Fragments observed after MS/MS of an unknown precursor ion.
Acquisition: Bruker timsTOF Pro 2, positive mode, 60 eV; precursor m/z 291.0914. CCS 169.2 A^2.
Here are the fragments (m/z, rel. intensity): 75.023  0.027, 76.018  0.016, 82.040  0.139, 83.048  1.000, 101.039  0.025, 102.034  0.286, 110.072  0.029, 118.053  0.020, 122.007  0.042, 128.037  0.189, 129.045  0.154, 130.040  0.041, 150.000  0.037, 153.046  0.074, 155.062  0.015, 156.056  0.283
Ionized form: [M+H]+
Which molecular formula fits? C13H14N4O2S
Substructures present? aniline nitrogen; nitrile; sulfonamide; benzene ring; pyrazole
Top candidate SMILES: CC(C)n1nccc1NS(=O)(=O)c1ccc(C#N)cc1
